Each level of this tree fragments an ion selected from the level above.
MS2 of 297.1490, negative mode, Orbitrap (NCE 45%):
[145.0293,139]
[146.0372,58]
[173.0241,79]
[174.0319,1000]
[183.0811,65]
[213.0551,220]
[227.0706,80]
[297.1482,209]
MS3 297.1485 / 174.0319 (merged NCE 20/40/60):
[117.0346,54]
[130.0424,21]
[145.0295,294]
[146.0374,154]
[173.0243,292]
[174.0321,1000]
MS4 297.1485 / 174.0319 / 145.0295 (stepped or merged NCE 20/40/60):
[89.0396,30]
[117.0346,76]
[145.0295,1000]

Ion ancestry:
C19H21O3-, minus C9H15 gives C10H6O3-, minus CHO gives C9H5O2-
Precursor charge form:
[M-H]-
Composition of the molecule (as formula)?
C19H22O3
Name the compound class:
Lipids and lipid-like molecules > Prenol lipids > Terpene lactones
Resolved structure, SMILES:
CC(C)=CCCC(C)=CCc1c(O)ccc2ccc(=O)oc12
What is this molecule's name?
8-geranylumbelliferone
Known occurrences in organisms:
Atalantia buxifolia, Boronia lanceolata, Boronia inornata
